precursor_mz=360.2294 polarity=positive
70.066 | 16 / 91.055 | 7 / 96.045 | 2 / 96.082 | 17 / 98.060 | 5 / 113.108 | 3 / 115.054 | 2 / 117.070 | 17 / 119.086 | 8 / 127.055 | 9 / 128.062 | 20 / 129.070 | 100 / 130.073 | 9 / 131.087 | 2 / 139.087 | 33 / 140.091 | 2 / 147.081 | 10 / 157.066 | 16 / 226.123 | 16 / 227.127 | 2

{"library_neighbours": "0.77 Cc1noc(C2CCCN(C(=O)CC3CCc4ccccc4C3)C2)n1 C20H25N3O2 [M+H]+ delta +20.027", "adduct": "[M+H]+", "candidate_formulas": "C18H34NO4P (-1.2 ppm), C20H29N3O3 (+3.4 ppm), C10H27F2N9O3 (+4.5 ppm); 27 CHNOPSFCl formulas within 10 ppm", "formula": "C20H29N3O3", "fragments": "139.087 C7H11N2O+; 129.070 C10H9+; 128.062 C10H8+", "groups": "amide, alcohol, tertiary amine, benzene ring, piperidine", "smiles": "CN(C)C(=O)CN1CCC(NC(=O)C2(O)CCc3ccccc3C2)CC1", "instrument": "Bruker timsTOF Pro 2", "collision_energy": "60 eV", "ccs": "192.5"}
